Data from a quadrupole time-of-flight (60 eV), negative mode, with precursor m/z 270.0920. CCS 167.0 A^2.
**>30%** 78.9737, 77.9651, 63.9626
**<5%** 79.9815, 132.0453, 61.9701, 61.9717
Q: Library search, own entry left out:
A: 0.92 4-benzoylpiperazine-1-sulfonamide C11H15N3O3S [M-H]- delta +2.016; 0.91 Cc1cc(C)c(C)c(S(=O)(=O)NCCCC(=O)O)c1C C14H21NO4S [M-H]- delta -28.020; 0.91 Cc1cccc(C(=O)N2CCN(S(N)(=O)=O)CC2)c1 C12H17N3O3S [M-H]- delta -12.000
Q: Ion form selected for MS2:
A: [M-H]-
Q: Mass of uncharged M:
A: 271.0991
Q: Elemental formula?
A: C11H17N3O3S
Q: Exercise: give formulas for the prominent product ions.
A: 79.9815 H2NO2S-; 78.9737 HNO2S-; 77.9651 NO2S-; 63.9626 O2S-
Q: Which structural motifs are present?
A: methoxy; aniline nitrogen; sulfonamide; benzene ring; piperazine
Q: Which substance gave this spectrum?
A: 4-(3-methoxyphenyl)piperazine-1-sulfonamide
Q: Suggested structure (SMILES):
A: COc1cccc(N2CCN(S(N)(=O)=O)CC2)c1
